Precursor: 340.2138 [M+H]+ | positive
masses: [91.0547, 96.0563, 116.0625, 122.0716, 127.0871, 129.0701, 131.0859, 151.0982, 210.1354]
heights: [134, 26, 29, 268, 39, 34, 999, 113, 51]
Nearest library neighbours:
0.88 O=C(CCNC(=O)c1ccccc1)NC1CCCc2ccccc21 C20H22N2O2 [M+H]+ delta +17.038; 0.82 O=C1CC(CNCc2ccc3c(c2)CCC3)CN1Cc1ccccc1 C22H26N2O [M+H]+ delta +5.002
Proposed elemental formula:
C19H25N5O
State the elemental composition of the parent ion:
C19H26N5O+
Which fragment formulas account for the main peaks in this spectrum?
131.0859 C10H11+; 122.0716 C6H8N3+; 91.0547 C7H7+
SMILES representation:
CN(C(=O)CNC1CCc2ncnn2C1)C1CCCc2ccccc21
Which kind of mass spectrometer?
Bruker timsTOF Pro 2
Collision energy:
40 eV
CCS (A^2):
186.6
